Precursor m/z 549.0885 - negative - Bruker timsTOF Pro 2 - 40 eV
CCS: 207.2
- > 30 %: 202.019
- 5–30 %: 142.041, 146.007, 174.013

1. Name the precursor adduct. [2M-H]-
2. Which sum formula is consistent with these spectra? C11H9N5O2S
3. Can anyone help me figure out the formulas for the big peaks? 202.019 C8H4N5S-
4. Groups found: carboxylic acid, thioether, benzene ring, pyrimidine
5. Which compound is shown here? 3-{[1,2,3,4]tetrazolo[1,5-c]quinazolin-5-ylsulfanyl}propanoic acid
6. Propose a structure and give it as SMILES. O=C(O)CCSc1nc2ccccc2c2nnnn12
